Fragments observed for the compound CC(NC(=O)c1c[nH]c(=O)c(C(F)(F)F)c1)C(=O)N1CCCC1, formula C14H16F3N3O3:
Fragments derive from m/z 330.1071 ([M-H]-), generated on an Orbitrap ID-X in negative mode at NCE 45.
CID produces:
330.106 (16, C14H15F3N3O3-), 259.033 (13), 231.038 (100), 215.043 (14), 211.031 (10), 189.004 (6), 188.032 (24), 171.019 (5, C9H3N2O2-), 168.026 (18), 162.017 (70), 161.009 (5), 41.998 (31, CNO-)
